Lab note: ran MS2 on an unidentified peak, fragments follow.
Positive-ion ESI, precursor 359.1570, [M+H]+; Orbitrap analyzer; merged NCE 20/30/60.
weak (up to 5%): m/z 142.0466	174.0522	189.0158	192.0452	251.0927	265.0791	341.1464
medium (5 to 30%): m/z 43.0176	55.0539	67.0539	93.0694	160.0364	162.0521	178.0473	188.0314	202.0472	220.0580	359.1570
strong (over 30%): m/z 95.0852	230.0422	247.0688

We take [M+H]+, so the intact neutral weighs 359.1570 - 1.0073 = 358.1497 Da.
At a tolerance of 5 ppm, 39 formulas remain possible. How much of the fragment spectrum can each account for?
C17H21F3N2O3 -2.0 ppm, 99%
C12H27N2O8P -2.2 ppm, 90%
C12H27FN4O3S2 -3.2 ppm, 91%
C10H21F3N8OS -3.9 ppm, 90%
m/z 162.0521: C7H7F3N+ (C17H21F3N2O3); unassigned (C12H27FN4O3S2).
With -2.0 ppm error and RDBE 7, C17H21F3N2O3 fits the fragments better than the alternatives.
Proposed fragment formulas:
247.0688 C10H10F3N2O2+, loss of C7H12O
230.0422 C10H7F3NO2+, loss of C7H15NO
202.0472 C9H7F3NO+, loss of C8H15NO2
188.0314 C8H5F3NO+, loss of C9H17NO2
162.0521 C7H7F3N+, loss of C10H15NO3
160.0364 C7H5F3N+, loss of C10H17NO3
95.0852 C7H11+, loss of C10H11F3N2O3
67.0539 C5H7+, loss of C12H15F3N2O3
55.0539 C4H7+, loss of C13H15F3N2O3
Substructures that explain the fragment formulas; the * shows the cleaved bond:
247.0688 *NC(=O)c1cc(NC(C)=O)cc(C(F)(F)F)c1
230.0422 *C(=O)c1cc(NC(C)=O)cc(C(F)(F)F)c1
202.0472 *c1cc(NC(C)=O)cc(C(F)(F)F)c1
162.0521 *Nc1cc(*)cc(C(F)(F)F)c1
Final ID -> CC(=O)Nc1cc(C(=O)NC2CCC(CO)CC2)cc(C(F)(F)F)c1 | C17H21F3N2O3
